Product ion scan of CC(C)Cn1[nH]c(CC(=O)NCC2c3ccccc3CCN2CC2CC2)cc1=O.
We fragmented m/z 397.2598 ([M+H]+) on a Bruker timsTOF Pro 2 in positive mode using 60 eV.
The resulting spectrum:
97.040;62,
111.054;11,
117.070;48,
125.034;100,
129.071;59,
132.081;31,
146.097;88,
181.096;18
Collision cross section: 198.5
